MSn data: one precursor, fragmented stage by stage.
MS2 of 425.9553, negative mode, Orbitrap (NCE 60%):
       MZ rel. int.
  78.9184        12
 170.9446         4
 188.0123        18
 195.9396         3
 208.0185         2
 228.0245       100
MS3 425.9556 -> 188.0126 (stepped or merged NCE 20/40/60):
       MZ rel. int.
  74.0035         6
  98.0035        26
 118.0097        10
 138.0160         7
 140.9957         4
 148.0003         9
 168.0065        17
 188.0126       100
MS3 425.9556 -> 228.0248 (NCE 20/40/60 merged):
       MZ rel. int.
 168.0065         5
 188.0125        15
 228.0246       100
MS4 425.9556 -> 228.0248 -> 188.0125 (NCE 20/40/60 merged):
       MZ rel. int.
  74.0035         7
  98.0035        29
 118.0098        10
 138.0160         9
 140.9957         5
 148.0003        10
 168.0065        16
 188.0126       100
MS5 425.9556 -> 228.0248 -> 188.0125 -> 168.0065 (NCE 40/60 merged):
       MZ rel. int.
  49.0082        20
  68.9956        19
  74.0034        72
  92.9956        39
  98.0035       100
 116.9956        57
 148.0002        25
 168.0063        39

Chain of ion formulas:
C15H7BrF6NO2- -(C7H5BrF2O2)-> C8H2F4N-
C15H7BrF6NO2- -(C7H3BrO2)-> C8H4F6N- -(F2H2)-> C8H2F4N- -(FH)-> C8HF3N-
ADDUCT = [M-H]-
FORMULA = C15H8BrF6NO2
SMILES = C(=O)(Nc1cc(C(F)(F)F)ccc1C(F)(F)F)c1cc(Br)ccc1O
